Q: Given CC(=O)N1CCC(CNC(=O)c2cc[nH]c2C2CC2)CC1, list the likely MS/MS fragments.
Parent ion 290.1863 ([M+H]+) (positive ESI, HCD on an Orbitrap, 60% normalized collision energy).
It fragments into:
# m/z (Th)	RelativeIntensity	assignment
134.0597	0.08	C8H8NO+
106.0648	1.00	C7H8N+
95.0488	0.03	C6H7O+
79.0539	0.32	C6H7+
